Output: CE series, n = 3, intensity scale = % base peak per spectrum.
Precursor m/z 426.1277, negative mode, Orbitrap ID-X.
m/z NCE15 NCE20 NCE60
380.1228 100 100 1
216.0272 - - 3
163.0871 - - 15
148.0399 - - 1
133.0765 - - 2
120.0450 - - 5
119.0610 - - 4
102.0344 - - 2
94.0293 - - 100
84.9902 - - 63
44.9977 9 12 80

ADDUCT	[M+HCOO]-
FRAGMENTS	380.1228 C18H17F3N3O3-; 163.0871 C9H11N2O-; 84.9902 CF3O-
FORMULA	C18H18F3N3O3
SMILES	O=C(NCc1ccc(OC(F)(F)F)cc1)c1cncc(N2CCOCC2)c1
